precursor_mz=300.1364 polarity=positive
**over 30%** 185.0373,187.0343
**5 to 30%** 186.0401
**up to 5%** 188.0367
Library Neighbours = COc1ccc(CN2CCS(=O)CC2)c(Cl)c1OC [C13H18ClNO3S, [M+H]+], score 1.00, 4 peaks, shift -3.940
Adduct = [M+H]+
Formula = C15H22ClNO3
Smiles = COc1cc(CNC2CCC(O)CC2)cc(Cl)c1OC
Instrument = Bruker timsTOF Pro 2
Collision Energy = 20 eV
Ccs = 176.0
